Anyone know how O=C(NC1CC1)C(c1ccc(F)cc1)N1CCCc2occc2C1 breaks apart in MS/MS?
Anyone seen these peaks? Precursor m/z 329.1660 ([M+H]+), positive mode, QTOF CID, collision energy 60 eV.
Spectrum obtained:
164.0881 = 238
147.0610 = 490
146.0537 = 989
145.0458 = 151
127.0555 = 710
121.0458 = 717
109.0462 = 999
108.0379 = 92
101.0396 = 371
91.0554 = 189
77.0399 = 207
CCS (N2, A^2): 176.6
